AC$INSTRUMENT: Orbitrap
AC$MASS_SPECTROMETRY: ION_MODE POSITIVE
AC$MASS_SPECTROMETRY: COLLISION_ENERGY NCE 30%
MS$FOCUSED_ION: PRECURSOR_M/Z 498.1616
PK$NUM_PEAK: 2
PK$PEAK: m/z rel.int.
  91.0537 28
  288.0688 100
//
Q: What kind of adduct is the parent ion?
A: [M+H]+
Q: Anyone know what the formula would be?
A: C26H28ClN3O3S
Q: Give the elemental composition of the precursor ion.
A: C26H29ClN3O3S+
Q: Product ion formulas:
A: 288.0688 C15H14NO3S+, 91.0537 C7H7+
Q: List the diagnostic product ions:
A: 91.0537 = benzyl/tropylium
Q: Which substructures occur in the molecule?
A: amide, aniline nitrogen, sulfonamide, benzene ring, piperazine, aryl chloride
Q: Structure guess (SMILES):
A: Cc1ccc(Cl)cc1N1CCN(C(=O)c2ccc(N(Cc3ccccc3)S(C)(=O)=O)cc2)CC1
